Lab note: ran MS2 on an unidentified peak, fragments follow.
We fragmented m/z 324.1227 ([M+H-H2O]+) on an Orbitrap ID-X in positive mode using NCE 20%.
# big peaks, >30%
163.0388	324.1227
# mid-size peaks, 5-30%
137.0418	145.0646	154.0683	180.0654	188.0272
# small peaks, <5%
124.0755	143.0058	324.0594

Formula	C19H19NO5
Smiles	COC(=O)c1ccc(C(=O)NCC2(O)CCOc3ccccc32)cc1
